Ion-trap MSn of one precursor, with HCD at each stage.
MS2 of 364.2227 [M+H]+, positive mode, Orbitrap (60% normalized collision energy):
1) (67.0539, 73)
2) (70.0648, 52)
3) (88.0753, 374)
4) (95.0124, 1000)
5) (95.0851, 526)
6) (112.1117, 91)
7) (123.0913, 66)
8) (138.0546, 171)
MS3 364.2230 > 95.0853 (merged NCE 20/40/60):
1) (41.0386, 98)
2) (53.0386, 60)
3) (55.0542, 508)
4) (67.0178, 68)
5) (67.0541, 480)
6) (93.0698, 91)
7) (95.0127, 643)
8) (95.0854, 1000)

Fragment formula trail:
C19H30N3O4+ -(C12H19N3O4)-> C7H11+
formula	C19H29N3O4
smiles	CC(NC(=O)c1ccoc1)C(=O)NCC1(N2CCOCC2)CCCCC1
